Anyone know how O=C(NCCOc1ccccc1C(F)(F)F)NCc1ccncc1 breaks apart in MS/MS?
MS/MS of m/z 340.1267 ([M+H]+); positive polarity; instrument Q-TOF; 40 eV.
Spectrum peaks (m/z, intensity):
80.050 4 C5H6N+
92.050 2 C6H6N+
93.058 13 C6H7N+
107.061 15 C6H7N2+
108.068 6 C6H8N2+
135.056 100
166.067 21
178.098 7
Collision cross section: 175.6
